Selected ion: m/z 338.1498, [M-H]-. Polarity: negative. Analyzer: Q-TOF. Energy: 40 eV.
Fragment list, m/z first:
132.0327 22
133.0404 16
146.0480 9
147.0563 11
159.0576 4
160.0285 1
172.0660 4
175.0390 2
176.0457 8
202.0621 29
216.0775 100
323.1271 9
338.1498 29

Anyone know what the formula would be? C19H21N3O3. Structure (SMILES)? CC(CCc1ccc(OC)cc1)NC(=O)c1ccc2[nH]c(=O)[nH]c2c1.
